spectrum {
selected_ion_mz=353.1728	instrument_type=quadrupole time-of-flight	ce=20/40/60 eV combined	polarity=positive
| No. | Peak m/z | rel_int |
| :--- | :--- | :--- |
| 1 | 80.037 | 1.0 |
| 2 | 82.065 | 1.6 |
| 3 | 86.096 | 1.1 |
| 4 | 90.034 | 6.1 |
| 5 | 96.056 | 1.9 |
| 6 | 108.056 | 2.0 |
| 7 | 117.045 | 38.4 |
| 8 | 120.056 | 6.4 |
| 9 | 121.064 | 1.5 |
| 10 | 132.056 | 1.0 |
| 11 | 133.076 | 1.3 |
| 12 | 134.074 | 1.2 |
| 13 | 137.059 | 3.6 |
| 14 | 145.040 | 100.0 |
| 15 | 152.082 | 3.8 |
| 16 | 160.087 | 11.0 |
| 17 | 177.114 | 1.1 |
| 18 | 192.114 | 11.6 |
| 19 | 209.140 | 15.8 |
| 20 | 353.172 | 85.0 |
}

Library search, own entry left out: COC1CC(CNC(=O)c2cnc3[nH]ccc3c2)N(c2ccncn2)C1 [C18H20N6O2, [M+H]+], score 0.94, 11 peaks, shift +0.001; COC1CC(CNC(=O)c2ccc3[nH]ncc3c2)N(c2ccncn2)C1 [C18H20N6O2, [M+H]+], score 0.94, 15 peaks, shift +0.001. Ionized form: [M+H]+. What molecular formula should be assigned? C18H20N6O2. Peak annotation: 209.140 C10H17N4O+, 192.114 C10H14N3O+, 160.087 C9H10N3+, 152.082 C7H10N3O+, 145.040 C8H5N2O+, 120.056 C6H6N3+, 117.045 C7H5N2+. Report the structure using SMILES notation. COC1CC(CNC(=O)c2ccc3[nH]cnc3c2)N(c2ccncn2)C1.
